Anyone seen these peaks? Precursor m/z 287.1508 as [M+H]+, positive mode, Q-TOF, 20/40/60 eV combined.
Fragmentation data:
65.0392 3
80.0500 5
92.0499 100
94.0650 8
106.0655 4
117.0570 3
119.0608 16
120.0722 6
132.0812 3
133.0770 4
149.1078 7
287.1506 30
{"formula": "C15H18N4O2", "smiles": "Cc1noc(C)c1NC(=O)N(Cc1cccnc1)C1CC1"}
